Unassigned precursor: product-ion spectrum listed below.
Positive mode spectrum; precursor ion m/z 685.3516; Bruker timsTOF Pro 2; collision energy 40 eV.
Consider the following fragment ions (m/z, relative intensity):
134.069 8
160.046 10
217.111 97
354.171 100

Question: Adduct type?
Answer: [2M+Na]+
Question: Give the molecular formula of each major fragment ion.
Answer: 217.111 C11H15FN2Na+; 160.046 C6H7N3NaO+; 134.069 C5H9N3Na+
Question: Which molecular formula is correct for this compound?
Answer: C17H22FN5O
Question: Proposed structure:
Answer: Cc1cc(NC(=O)NC2CCCN(c3ccccc3F)C2)nn1C
